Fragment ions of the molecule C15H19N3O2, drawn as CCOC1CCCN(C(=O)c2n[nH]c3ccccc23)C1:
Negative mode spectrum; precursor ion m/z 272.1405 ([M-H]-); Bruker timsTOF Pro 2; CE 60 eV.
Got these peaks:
**Low abundance [≤ 5 %]** 90.034 [C6H4N-] / 142.040 [C8H4N3-] / 172.052 [C9H6N3O-] / 198.066 [C11H8N3O-]
**Less abundant [5–30 %]** 143.062
**Abundant [> 30 %]** 88.032 / 116.027 / 117.046 [C7H5N2-]
Ion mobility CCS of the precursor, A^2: 166.7
